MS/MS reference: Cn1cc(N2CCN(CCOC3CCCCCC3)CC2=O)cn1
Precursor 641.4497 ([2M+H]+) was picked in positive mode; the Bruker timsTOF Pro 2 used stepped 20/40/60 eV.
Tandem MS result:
 mass/charge    Intensity
      88.075           23
      97.102          101
     135.080           28
     138.101           40
     150.103           25
     179.131           80
     197.140          347
     207.122           40
     225.134          486
     293.234           59
     321.229         1000
